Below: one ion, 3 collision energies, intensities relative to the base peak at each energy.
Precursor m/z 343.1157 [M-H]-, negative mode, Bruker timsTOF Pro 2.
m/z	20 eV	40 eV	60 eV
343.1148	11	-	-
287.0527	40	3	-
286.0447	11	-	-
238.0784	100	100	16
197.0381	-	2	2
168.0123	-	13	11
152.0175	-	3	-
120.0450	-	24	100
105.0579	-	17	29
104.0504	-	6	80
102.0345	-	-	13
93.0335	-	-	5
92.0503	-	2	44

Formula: C15H24N2O3S2
Smiles: CC(C)(C)S(=O)Cc1cccc(NS(=O)(=O)N2CCCC2)c1
